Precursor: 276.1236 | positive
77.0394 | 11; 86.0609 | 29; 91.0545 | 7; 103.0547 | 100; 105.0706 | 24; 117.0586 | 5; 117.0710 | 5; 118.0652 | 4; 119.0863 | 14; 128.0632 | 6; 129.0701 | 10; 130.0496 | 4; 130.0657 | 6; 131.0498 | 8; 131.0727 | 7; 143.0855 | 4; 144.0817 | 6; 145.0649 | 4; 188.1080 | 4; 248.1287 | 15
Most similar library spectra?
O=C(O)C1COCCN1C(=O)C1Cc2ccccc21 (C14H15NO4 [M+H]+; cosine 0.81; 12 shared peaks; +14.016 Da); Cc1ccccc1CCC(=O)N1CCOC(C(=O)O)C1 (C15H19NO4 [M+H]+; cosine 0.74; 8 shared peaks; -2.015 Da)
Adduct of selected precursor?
[M+H]+
Neutral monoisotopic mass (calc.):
275.1158
Possible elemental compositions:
C15H17NO4 (+2.1 ppm), C10H18ClN5O2 (+5.2 ppm), C13H14FN5O (-7.0 ppm); 18 CHNOPSFCl formulas within 10 ppm
Assigned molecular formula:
C15H17NO4
Calculate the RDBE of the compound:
8
Compound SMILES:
O=C(O)CC1COCCN1C(=O)C1Cc2ccccc21
Instrument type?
Bruker timsTOF Pro 2
Energy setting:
40 eV
Collision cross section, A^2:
159.4
